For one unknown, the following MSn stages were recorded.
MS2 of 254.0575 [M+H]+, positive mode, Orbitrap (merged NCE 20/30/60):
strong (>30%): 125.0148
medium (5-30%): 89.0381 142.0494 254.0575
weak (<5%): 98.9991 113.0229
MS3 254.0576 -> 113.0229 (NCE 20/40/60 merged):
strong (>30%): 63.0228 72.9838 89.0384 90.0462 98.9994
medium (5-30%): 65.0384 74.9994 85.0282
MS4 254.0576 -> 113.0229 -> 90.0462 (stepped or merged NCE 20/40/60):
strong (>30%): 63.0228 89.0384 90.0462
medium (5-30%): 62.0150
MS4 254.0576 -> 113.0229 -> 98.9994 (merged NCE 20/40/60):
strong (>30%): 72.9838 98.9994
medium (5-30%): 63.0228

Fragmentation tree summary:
C12H13ClNO3+ -(C7H8ClN)-> C5H5O3+
1. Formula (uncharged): C12H12ClNO3
2. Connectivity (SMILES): c1(Cl)ccc(CN2CC(C(=O)O)CC2=O)cc1
